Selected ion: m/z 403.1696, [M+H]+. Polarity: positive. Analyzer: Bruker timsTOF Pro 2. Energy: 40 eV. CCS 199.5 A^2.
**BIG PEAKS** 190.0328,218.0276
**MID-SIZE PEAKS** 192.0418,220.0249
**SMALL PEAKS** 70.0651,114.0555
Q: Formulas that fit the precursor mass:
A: C21H26N2O4S (+2.5 ppm), C17H32ClFO5S (-4.9 ppm), C10H23F5N6O5 (-6.7 ppm), C24H20F2N4 (-8.2 ppm); 133 CHNOPSFCl formulas within 10 ppm
Q: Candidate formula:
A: C21H26N2O4S
Q: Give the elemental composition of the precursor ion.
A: C21H27N2O4S+
Q: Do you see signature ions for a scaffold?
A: 70.0651 = pyrrolinium (proline/pyrrolidine immonium)
Q: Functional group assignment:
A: amide, alcohol, methoxy, benzene ring, pyrrolidine, thiazole
Q: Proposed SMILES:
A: COc1ccc(-c2ncc(C(=O)N3CCCC3C3COCCC3(C)O)s2)cc1
